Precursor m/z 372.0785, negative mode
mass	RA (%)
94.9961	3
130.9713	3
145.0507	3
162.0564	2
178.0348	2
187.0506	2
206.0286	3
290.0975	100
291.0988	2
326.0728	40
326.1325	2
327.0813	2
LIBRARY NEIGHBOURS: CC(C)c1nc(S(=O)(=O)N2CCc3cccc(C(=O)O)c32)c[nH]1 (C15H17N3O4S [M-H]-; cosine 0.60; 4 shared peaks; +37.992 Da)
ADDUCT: [M+HCOO]-
CANDIDATE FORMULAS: C14H18ClN3O2S (-1.6 ppm), C8H17ClF3N3O5 (-1.8 ppm), C9H13ClF3N7O (-5.9 ppm), C10H16F6NO2P (-6.1 ppm), C9H15ClF5N3O2 (+9.2 ppm); 72 CHNOPSFCl formulas within 10 ppm
FORMULA: C14H18ClN3O2S
SMILES: CC(C)c1noc(CCCNC(=O)Cc2ccc(Cl)s2)n1
INSTRUMENT: Bruker timsTOF Pro 2
COLLISION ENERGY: 20/40/60 eV combined
CCS: 192.6
